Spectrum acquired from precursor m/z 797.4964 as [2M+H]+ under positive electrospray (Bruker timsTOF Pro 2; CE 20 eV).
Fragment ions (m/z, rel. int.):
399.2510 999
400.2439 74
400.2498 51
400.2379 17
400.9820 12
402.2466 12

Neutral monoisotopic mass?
398.2430
Provide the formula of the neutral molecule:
C21H30N6O2
Key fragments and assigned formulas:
399.2510 C21H31N6O2+
